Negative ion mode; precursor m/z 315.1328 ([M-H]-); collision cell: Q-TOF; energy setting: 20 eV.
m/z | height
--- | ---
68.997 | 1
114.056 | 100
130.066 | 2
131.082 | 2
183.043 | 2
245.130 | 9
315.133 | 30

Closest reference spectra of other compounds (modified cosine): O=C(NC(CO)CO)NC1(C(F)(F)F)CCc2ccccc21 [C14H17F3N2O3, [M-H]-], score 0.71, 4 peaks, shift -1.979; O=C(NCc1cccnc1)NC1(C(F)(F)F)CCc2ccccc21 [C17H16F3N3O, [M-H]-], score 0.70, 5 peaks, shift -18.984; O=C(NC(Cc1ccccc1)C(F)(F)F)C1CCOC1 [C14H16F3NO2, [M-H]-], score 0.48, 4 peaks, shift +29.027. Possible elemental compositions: C15H19F3N2O2 (+0.7 ppm), C17H23ClF2O (-1.5 ppm), C13H27ClFO3P (+9.6 ppm); 44 CHNOPSFCl formulas within 10 ppm. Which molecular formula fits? C15H19F3N2O2. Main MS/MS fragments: 245.130 C14H17N2O2-; 114.056 C5H8NO2-. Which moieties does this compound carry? alcohol; urea; benzene ring; trifluoromethyl. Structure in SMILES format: N(C(=O)NC(CC)CO)C1(C(F)(F)F)CCc2ccccc21.
